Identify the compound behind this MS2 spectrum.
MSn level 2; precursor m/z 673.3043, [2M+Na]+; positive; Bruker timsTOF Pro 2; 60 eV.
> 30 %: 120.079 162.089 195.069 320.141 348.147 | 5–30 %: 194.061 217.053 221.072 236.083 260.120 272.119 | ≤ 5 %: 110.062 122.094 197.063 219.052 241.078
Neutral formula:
C14H23N5O2S
Compound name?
1-(3-methylpiperidin-1-yl)-2-{[1-(oxan-4-yl)-1H-1,2,3,4-tetrazol-5-yl]sulfanyl}ethan-1-one
In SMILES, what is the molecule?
CC1CCCN(C(=O)CSc2nnnn2C2CCOCC2)C1
